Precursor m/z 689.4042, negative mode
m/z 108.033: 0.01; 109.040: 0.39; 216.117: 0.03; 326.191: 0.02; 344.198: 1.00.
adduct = [2M-H]-
formula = C19H27N3O3
groups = amide, pyridine
smiles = O=C(CC1CCCC1)NC1CCC(C(=O)Nc2cnccc2O)CC1
instrument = Bruker timsTOF Pro 2
collision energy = 60 eV
ccs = 274.7
